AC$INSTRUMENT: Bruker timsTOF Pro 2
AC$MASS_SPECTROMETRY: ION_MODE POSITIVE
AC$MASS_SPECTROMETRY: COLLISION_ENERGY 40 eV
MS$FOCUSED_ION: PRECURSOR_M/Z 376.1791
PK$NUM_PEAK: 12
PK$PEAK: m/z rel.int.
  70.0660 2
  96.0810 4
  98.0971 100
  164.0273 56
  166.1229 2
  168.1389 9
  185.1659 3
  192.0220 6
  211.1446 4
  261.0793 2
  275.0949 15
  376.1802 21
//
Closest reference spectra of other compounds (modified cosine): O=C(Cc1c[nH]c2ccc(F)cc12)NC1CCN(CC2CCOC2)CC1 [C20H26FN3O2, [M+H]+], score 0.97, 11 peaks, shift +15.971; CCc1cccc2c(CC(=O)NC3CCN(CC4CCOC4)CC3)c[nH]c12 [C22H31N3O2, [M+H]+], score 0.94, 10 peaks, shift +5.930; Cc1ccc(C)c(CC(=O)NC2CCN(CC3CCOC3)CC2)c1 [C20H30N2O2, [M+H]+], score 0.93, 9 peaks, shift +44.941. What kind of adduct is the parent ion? [M+H]+. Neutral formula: C20H26ClN3O2. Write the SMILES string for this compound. O=C(Cc1c[nH]c2cc(Cl)ccc12)NC1CCN(CC2CCOC2)CC1.
